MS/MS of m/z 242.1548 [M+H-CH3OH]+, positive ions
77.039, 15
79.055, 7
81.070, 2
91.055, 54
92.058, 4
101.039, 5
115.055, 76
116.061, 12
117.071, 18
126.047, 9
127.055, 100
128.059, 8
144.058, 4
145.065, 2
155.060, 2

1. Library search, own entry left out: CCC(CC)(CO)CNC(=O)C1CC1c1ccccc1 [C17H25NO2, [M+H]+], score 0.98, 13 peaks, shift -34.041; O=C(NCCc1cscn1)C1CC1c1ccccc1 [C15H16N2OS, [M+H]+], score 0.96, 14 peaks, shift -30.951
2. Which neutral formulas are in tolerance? C10H23N7S (+0.6 ppm), C17H23NO2 (+3.1 ppm), C7H21F2N7O2 (+4.6 ppm), C10H20FN7O (+8.8 ppm), C14H27NO2S (-9.2 ppm); 8 CHNOPSFCl formulas within 10 ppm
3. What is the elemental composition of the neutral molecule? C17H23NO2
4. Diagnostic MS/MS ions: 91.055 = benzyl/tropylium; 77.039 = phenyl
5. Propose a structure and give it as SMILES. COC1(CCNC(=O)C2CC2c2ccccc2)CCC1
6. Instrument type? Bruker timsTOF Pro 2
7. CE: 60 eV
8. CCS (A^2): 171.2
